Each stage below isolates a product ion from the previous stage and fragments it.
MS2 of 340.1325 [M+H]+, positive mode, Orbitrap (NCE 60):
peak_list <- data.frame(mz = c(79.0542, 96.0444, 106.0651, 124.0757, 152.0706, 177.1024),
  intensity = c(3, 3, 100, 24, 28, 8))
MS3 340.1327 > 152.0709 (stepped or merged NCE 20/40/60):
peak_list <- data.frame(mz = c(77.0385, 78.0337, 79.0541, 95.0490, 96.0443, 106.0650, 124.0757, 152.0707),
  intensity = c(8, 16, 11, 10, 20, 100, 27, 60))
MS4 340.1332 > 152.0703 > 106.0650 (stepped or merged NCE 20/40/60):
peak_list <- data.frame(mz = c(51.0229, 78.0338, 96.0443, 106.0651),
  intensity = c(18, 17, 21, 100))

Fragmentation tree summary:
C15H22N3O4S+ -(C7H12N2O2S)-> C8H10NO2+ -(CH2O2)-> C7H8N+
FORMULA: C15H21N3O4S
SMILES: N(C(=O)c1ncccc1CC)C(C)C(=O)N1CCS(=O)(=O)CC1
